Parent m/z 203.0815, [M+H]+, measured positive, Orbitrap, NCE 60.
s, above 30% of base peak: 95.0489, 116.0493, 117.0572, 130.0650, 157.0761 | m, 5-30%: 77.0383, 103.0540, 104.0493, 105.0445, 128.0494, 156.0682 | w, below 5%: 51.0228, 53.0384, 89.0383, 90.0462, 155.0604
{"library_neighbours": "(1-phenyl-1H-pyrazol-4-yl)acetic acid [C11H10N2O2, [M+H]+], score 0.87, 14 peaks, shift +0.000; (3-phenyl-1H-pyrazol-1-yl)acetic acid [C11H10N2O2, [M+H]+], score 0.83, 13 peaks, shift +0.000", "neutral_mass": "202.0742", "candidate_formulas": "C11H10N2O2 (0.0 ppm), C8H14ClF3 (+3.0 ppm), C6H11ClN6 (+4.2 ppm), C6H13F3N2S (-4.6 ppm)", "formula": "C11H10N2O2", "smiles": "O=C(O)Cc1ccn(-c2ccccc2)n1", "name": "2-(1-phenyl-1H-pyrazol-3-yl)acetic acid"}
